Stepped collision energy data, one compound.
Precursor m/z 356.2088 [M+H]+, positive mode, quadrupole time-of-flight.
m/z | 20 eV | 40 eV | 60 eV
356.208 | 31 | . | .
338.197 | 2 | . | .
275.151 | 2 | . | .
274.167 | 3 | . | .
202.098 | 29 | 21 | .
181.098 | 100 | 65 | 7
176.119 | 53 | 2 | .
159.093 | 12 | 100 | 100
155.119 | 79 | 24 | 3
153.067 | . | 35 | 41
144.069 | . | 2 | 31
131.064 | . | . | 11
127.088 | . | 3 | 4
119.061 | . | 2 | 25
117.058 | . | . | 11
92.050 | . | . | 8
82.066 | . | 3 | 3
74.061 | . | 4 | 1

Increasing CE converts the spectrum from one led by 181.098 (C9H13N2O2+) to one led by 159.093 (C10H11N2+).
Q: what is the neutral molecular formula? C19H25N5O2
Structure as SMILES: Cn1nc(CCNC(=O)N2CC(NC(=O)C3CCC3)C2)c2ccccc21
